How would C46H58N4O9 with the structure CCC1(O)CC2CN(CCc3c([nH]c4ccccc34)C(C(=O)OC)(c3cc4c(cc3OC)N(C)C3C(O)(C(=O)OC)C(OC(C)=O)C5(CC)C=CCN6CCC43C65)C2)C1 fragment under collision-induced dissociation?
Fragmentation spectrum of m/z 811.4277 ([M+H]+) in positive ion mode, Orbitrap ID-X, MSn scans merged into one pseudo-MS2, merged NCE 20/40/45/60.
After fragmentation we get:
strong (>30%): 144.0805 224.1281 225.1385 811.4267
medium (5-30%): 82.0649 93.0696 110.0961 122.0960 124.1117 140.1067 154.1222 164.1067 188.1068 202.1223 295.1809 353.1861
